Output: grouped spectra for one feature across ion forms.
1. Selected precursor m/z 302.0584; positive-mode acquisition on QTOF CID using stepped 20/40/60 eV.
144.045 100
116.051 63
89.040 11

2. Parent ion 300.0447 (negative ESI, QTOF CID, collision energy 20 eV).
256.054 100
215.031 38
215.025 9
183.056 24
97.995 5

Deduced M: 301.0511 from 302.0584 as [M+H]+, 301.0520 from 300.0447 as [M-H]-.
Formula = C14H11N3O3S
Fragments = from the [M+H]+ precursor, 144.045 C9H6NO+; 116.051 C8H6N+
Smiles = O=C(NCc1nc(C(=O)O)cs1)c1cc2ccccn2c1
Name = 2-{[(indolizin-2-yl)formamido]methyl}-1,3-thiazole-4-carboxylic acid
